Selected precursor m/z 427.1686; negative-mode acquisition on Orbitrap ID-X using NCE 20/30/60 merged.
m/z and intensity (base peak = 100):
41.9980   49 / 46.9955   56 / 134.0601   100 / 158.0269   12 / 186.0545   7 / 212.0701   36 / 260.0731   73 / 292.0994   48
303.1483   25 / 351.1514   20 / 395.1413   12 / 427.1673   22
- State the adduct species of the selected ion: [M-H]-
- What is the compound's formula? C23H28N2O4S
- Does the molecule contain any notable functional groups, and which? ester; amide; methoxy; thioether; benzene ring
- Molecular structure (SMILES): COC(=O)C(CCSC)NC(=O)C(Cc1ccccc1)NC(=O)c1ccc(C)cc1
